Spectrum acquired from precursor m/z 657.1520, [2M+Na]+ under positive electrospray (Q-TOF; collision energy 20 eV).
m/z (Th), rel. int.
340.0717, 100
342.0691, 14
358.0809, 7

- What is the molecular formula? C17H16ClNO3
